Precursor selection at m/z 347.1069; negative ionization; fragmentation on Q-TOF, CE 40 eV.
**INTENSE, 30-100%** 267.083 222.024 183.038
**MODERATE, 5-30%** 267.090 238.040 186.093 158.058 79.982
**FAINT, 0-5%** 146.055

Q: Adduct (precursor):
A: [M-H]-
Q: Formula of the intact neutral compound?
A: C17H20N2O4S
Q: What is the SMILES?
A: Cc1cc(C)c(S(N)(=O)=O)cc1C(=O)N(Cc1ccco1)C1CC1
